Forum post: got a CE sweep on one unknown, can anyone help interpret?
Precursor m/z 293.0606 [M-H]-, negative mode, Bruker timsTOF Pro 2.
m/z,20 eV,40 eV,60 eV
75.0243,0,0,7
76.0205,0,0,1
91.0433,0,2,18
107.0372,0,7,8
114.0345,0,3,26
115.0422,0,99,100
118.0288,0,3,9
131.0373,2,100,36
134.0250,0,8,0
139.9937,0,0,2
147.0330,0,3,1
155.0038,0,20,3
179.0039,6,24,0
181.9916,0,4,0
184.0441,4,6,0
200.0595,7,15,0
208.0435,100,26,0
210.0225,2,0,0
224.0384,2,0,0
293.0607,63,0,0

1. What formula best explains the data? C13H14N2O4S
2. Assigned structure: CCS(=O)(=O)c1ccc(NC(=O)c2cc(C)no2)cc1
3. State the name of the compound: N-[4-(ethanesulfonyl)phenyl]-3-methyl-1,2-oxazole-5-carboxamide
